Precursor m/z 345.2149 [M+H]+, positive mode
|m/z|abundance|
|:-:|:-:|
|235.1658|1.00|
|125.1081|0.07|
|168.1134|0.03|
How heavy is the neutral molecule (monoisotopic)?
344.2073
Which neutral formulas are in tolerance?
C16H24N8O (+0.9 ppm), C16H29FN4OS (+8.8 ppm), C13H28N8OS (-8.9 ppm), C15H31F3N2OS (-9.6 ppm), C15H31ClF2N2O2 (+9.9 ppm); 26 CHNOPSFCl formulas within 10 ppm
Provide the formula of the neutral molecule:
C16H24N8O
Key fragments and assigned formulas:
235.1658 C11H19N6+, 125.1081 C7H13N2+
Which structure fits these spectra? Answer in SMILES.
CC(c1nc(C2CC2)no1)N1CCN(Cc2nnnn2C2CC2)CC1
MS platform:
Bruker timsTOF Pro 2
Collision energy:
20 eV
CCS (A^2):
184.6
